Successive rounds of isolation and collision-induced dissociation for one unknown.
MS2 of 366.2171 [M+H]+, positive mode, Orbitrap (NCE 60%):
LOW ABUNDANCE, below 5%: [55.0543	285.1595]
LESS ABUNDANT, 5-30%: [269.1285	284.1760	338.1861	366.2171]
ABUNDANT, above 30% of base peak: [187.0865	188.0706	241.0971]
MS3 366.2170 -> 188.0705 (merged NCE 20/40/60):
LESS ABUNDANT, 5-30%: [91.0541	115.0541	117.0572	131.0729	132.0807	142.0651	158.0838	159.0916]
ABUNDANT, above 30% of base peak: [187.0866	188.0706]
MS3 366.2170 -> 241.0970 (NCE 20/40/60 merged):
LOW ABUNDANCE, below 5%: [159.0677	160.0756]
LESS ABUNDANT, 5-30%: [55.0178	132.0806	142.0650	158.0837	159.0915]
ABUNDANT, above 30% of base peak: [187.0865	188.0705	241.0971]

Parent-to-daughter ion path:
C22H28N3O2+ -(C8H15N)-> C14H13N2O2+
FORMULA	C22H27N3O2
SMILES	Cc1ccc2c(C(=O)N3CCCCCC3)cc(NC(=O)C3CCC3)cc2n1
NAME	N-[5-(AZEPANE-1-CARBONYL)-2-METHYLQUINOLIN-7-YL]CYCLOBUTANECARBOXAMIDE
